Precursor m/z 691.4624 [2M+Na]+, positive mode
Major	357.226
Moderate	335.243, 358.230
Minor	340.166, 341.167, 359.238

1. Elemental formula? C18H30N4O2
2. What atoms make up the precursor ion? C36H60N8NaO4+
3. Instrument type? Bruker timsTOF Pro 2
4. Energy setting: 20 eV
5. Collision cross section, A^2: 276.2
